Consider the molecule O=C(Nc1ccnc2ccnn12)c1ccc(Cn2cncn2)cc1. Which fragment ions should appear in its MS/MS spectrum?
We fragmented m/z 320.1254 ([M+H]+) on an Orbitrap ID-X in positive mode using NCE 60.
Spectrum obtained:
|ProductMz|RelativeIntensity|assignment|
|---:|---:|---:|
|89.0382|1000|C7H5+|
|104.0491|471|C7H6N+|
|105.0331|398|C7H5O+|
|116.0491|59|C8H6N+|
|131.0600|294||
|158.0710|194|C9H8N3+|
|159.0549|58||
|186.0660|362|C10H8N3O+|
